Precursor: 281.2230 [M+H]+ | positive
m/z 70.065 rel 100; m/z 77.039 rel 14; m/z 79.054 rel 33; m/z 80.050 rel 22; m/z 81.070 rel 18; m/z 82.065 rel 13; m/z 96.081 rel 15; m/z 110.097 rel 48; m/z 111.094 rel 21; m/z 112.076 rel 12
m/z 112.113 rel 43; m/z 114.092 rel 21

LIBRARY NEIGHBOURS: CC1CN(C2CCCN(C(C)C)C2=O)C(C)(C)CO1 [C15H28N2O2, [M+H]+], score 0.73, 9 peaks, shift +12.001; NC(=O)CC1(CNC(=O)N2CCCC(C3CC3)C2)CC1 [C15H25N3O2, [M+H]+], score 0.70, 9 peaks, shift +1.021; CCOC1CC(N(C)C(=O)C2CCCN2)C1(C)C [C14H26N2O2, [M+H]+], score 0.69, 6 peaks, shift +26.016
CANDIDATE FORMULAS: C13H29FN2O3 (-1.8 ppm), C16H28N2O2 (+2.3 ppm), C11H29ClN6 (+5.4 ppm); 5 CHNOPSFCl formulas within 10 ppm
FORMULA: C16H28N2O2
FRAGMENTS: 112.113 C7H14N+; 110.097 C7H12N+; 80.050 C5H6N+; 79.054 C6H7+; 70.065 C4H8N+
SMILES: CC(C)N1CCCC(N2CCOC3(CCCC3)C2)C1=O
INSTRUMENT: Bruker timsTOF Pro 2
COLLISION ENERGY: 60 eV
CCS: 167.9
